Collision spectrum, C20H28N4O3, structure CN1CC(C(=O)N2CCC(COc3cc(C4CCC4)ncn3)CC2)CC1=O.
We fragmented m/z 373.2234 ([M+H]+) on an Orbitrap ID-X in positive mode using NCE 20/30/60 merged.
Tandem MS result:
mz,intensity,formula
98.0600,7,C5H8NO+
98.0962,100,C6H12N+
123.0551,10,C6H7N2O+
151.0866,6,C8H11N2O+
223.1442,96,C12H19N2O2+
373.2232,14,C20H29N4O3+
